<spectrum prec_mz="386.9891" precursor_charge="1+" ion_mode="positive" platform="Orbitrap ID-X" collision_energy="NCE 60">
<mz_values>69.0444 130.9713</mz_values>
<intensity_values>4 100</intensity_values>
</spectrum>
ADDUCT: [M+H]+
FRAGMENTS: 130.9713 C5H4ClS+, 69.0444 C3H5N2+
FORMULA: C16H13Cl3N2OS
CLASS: Benzylethers
GROUPS: benzene ring, thiophene, imidazole, aryl chloride
NAME: Tioconazole
SMILES: Clc1ccc(C(Cn2ccnc2)OCc2ccsc2Cl)c(Cl)c1
